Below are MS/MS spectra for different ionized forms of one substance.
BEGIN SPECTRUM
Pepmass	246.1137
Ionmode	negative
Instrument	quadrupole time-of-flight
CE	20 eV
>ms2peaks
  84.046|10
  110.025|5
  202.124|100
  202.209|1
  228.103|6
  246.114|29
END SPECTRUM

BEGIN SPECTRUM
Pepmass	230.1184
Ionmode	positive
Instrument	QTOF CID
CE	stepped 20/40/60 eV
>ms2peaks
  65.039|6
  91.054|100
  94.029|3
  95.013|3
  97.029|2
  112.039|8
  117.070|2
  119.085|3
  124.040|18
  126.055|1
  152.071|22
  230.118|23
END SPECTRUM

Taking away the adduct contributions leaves 247.1210 from 246.1137 as [M-H]-, 247.1217 from 230.1184 as [M+H-H2O]+.
formula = C14H17NO3
fragments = from the [M+H-H2O]+ precursor, 152.071 C8H10NO2+; 124.040 C6H6NO2+; 112.039 C5H6NO2+; 95.013 C5H3O2+; 91.054 C7H7+
smiles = O=C(O)C1CC1C(=O)NCCCc1ccccc1
